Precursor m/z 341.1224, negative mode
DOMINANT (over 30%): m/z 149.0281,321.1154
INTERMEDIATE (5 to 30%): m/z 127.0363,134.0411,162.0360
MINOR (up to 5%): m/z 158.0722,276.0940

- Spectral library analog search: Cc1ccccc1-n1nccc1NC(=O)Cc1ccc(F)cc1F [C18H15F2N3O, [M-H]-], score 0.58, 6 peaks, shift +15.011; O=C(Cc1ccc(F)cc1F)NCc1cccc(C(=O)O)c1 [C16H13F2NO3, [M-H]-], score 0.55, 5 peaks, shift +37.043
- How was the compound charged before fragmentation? [M-H]-
- Elemental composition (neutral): C18H16F2N4O
- What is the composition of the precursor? C18H15F2N4O-
- Which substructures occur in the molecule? amide, benzene ring, pyridine, pyrazole, aryl fluoride
- Elucidated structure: Cn1cc(-c2cc(CNC(=O)Cc3ccc(F)cc3F)ccn2)cn1
- MS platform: Orbitrap ID-X, MSn scans merged into one pseudo-MS2
- Which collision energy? NCE 15/20/40/60 merged
